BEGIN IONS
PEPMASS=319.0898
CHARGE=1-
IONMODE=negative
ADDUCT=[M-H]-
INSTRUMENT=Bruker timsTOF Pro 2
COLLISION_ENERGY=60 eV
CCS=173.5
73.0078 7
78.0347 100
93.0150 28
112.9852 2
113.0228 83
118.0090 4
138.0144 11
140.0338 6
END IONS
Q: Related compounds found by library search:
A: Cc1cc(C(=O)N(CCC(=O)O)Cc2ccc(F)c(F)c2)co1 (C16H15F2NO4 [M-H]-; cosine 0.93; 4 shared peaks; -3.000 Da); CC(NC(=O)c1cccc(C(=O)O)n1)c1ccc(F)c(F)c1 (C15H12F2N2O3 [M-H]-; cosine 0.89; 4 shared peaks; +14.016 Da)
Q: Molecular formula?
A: C16H14F2N2O3
Q: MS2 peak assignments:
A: 138.0144 C7H2F2N-, 118.0090 C7HFN-, 113.0228 C5H5O3-, 93.0150 C6H2F-, 78.0347 C5H4N-, 73.0078 C6H-
Q: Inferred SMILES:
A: O=C(O)CCN(Cc1ccc(F)c(F)c1)C(=O)c1cccnc1
